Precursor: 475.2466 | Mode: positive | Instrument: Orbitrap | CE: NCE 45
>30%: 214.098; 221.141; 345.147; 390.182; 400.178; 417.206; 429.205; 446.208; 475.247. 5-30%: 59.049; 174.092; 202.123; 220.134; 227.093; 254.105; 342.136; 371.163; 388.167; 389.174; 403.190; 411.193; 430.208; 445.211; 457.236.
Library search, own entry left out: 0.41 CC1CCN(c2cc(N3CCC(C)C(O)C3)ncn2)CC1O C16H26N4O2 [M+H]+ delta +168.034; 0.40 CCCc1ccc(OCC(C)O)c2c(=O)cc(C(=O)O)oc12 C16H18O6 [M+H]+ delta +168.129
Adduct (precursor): [M+H]+
Write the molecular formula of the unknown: C26H30N6O3
Formula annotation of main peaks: 446.208 C24H26N6O3+, 417.206 C23H25N6O2+, 214.098 C12H12N3O+
How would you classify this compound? Organoheterocyclic compounds > Piperidines > Phenylpiperidines
Present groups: lactam, alcohol, aniline nitrogen, benzene ring, piperidine, pyrimidine
In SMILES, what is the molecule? CCOc1cc(N2CCC(O)CC2)ccc1Nc1ncc2c(n1)N(C)c1ccccc1C(=O)N2C
Identify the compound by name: XMD8-92
